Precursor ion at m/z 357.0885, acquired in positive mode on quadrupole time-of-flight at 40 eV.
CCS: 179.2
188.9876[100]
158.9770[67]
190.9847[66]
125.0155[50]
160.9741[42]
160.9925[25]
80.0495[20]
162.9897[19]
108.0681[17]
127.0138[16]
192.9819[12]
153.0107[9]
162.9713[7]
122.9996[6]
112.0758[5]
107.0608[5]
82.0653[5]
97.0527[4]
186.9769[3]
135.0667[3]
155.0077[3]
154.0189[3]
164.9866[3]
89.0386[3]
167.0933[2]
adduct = [M+H]+
formula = C15H18Cl2N4O2
diagnostic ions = 125.0155 = chlorobenzyl
smiles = COc1c(Cl)cc(Cl)cc1CN1CC(OC)C(c2c[nH]nn2)C1
